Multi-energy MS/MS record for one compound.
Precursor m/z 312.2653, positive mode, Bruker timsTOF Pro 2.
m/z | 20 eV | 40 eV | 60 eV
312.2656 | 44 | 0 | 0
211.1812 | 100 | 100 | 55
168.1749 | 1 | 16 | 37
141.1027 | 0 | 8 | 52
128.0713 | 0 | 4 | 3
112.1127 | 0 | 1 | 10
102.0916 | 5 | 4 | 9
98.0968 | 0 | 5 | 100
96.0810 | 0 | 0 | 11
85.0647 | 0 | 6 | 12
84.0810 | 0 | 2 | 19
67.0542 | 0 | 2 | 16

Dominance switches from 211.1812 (C12H23N2O+) to 98.0968 (C6H12N+) across the collision energy range.
Adduct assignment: [M+H]+. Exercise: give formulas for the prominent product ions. 211.1812 C12H23N2O+; 168.1749 C11H22N+; 141.1027 C7H13N2O+; 98.0968 C6H12N+; 96.0810 C6H10N+; 85.0647 C5H9O+; 84.0810 C5H10N+; 67.0542 C5H7+. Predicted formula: C17H33N3O2. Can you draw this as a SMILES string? CC(C)CCN1CCC(CNC(=O)N2CCCC2CO)CC1.
